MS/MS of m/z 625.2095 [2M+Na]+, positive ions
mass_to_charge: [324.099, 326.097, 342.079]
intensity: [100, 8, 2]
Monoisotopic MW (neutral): 301.1096
What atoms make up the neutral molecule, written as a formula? C12H19N3O4S
Rings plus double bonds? 5
Which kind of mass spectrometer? Bruker timsTOF Pro 2
CE: 20/40/60 eV combined
CCS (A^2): 241.4
